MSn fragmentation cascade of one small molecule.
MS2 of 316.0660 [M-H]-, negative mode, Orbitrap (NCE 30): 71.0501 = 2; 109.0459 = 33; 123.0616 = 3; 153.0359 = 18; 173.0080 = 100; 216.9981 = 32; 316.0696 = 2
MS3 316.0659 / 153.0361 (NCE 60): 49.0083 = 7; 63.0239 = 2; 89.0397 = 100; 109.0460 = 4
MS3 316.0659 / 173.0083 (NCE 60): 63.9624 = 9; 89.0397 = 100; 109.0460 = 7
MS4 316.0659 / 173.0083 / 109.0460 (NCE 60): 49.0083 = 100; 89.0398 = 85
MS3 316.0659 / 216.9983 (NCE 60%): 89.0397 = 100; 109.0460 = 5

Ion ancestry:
C13H15FNO5S-, minus C5H9NO3S gives C8H6FO2-
C13H15FNO5S-, minus C6H9NO3 gives C7H6FO2S-, minus O2S gives C7H6F-
C13H15FNO5S-, minus C5H9NO gives C8H6FO4S-
formula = C13H16FNO5S
name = 3-[(3-ethyl-3-hydroxyazetidin-1-yl)sulfonyl]-5-fluoro-4-methylbenzoic acid
smiles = CCC1(O)CN(S(=O)(=O)c2cc(C(=O)O)cc(F)c2C)C1
